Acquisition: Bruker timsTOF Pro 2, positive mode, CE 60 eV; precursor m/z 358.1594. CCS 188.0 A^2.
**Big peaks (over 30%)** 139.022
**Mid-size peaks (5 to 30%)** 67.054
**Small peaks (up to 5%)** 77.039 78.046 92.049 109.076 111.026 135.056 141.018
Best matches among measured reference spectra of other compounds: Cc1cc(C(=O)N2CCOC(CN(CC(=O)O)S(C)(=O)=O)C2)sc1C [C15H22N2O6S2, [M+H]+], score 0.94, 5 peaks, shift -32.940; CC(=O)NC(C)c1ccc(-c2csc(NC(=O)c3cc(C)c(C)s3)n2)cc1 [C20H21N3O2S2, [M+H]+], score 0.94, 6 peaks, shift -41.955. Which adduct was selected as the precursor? [M+H]+. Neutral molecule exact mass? 357.1511. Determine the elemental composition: C19H23N3O2S. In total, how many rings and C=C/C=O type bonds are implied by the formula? 10. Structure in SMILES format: Cc1ccc(NC(=O)C2CCCN(C(=O)c3cc(C)c(C)s3)C2)nc1. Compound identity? 1-(4,5-dimethylthiophene-2-carbonyl)-N-(5-methylpyridin-2-yl)piperidine-3-carboxamide.
